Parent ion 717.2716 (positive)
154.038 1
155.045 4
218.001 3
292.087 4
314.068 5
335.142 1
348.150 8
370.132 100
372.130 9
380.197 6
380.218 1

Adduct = [2M+Na]+
Formula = C16H21N5O2S
Smiles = Cc1nn(C(C)(C)C)c(C)c1S(=O)(=O)Nc1cccc2[nH]cnc12
Name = N-(1H-1,3-benzodiazol-4-yl)-1-tert-butyl-3,5-dimethyl-1H-pyrazole-4-sulfonamide
Instrument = Bruker timsTOF Pro 2
Collision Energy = 40 eV
Ccs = 270.6
